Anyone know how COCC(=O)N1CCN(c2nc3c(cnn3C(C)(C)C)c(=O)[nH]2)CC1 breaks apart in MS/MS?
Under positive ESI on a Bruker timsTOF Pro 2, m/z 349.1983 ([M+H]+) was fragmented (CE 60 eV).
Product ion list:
strong (>30%): 135.0308 [C5H3N4O+] 161.0466 [C7H5N4O+] 178.0734 [C7H8N5O+] 204.0892 [C9H10N5O+]
medium (5-30%): 98.0718 110.0354 116.0714 [C5H10NO2+] 122.0357 122.0716 134.0357 136.0514 149.0462 162.0781 [C7H8N5+] 176.0574 [C7H6N5O+] 190.0731 [C8H8N5O+] 192.0899 [C8H10N5O+]
